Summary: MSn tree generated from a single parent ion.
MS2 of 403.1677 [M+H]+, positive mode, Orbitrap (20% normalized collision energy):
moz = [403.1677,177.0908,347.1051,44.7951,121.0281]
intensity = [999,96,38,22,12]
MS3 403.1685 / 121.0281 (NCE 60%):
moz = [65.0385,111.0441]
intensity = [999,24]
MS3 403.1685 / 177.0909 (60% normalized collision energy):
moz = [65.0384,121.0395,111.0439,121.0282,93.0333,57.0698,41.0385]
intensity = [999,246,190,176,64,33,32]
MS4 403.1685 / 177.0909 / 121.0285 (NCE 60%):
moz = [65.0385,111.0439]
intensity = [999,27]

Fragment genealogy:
C21H27N2O4S+, minus C14H22N2O2S gives C7H5O2+
C21H27N2O4S+, minus C10H14N2O2S gives C11H13O2+, minus C4H8 gives C7H5O2+
1. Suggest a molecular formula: C21H26N2O4S
2. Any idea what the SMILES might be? CCCCOc1ccc(C(=O)Nc2ccc(N3CCCCS3(=O)=O)cc2)cc1
